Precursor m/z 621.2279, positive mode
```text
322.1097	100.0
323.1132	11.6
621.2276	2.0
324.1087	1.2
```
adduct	[2M+Na]+
neutral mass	299.1191
formula	C14H21NO4S
instrument	Bruker timsTOF Pro 2
collision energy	20 eV
ccs	238.7
